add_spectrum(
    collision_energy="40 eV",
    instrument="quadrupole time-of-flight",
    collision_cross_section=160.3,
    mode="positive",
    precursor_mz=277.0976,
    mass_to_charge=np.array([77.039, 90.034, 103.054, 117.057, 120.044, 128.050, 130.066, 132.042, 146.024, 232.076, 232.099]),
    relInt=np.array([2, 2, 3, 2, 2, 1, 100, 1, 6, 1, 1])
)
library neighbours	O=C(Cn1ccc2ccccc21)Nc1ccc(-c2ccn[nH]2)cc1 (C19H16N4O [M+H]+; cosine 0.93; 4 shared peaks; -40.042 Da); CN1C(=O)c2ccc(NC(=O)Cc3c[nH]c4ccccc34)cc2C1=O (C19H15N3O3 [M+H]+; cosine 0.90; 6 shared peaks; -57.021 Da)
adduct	[M+H-CH3OH]+
formula	C18H16N2O3
fragments	146.024 C8H4NO2+; 130.066 C9H8N+
class	Benzenoids / Benzene and substituted derivatives
smiles	COC(=O)c1ccccc1NC(=O)Cc1c[nH]c2ccccc12
